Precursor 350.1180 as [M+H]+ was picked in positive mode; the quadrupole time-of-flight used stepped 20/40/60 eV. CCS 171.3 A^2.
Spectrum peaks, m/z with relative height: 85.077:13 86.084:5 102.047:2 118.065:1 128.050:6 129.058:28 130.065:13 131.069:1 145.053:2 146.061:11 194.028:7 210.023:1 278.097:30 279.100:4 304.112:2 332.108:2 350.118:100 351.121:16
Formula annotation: C16H19N3O4S. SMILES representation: CC(O)C(=O)N1CCN(S(=O)(=O)c2cccc3cnccc23)CC1.
